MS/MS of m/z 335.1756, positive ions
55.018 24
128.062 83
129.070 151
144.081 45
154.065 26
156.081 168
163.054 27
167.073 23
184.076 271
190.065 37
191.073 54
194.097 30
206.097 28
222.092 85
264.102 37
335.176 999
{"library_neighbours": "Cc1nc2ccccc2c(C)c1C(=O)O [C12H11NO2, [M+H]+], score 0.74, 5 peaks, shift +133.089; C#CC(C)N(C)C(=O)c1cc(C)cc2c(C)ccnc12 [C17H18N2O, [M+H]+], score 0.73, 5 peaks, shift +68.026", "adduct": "[M+H]+", "formula": "C21H22N2O2", "rdbe": "12", "class": "Alkaloids and derivatives > Strychnos alkaloids", "smiles": "c1cccc2c1C13CCN4CC5=CCOC6CC(=O)N2C1C6C5CC43", "name": "strychnine", "main_genus": "Strychnos", "instrument": "Orbitrap ID-X, MSn scans merged into one pseudo-MS2", "collision_energy": "stepped or merged NCE 20/40/60"}
